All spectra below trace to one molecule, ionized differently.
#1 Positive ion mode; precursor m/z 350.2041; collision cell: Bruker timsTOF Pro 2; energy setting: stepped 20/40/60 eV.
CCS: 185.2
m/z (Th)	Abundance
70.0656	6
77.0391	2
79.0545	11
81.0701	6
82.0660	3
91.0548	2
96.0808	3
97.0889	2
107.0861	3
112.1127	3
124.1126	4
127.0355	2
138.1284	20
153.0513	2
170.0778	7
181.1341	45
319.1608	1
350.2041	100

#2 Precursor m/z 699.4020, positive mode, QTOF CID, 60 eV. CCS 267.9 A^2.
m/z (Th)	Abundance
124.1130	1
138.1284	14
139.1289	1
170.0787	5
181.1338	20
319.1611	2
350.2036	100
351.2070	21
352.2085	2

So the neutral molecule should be 349.1968 from 350.2041 as [M+H]+; 349.1974 from 699.4020 as [2M+H]+.
Formula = C19H25F2N3O
Fragments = from the [2M+H]+ precursor, 350.2036 C19H26F2N3O+; 181.1338 C10H17N2O+; 138.1284 C9H16N+
Name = 3-[2-(2,3-difluorophenyl)cyclopropyl]-1-{9-methyl-9-azabicyclo[3.3.1]nonan-3-yl}urea
Smiles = CN1C2CCCC1CC(NC(=O)NC1CC1c1cccc(F)c1F)C2
